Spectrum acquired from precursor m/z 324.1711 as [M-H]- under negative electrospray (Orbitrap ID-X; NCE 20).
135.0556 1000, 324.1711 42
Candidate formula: C19H23N3O2
Structural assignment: CCC(C(=O)NCCn1cnc(C2CC2)cc1=O)c1ccccc1
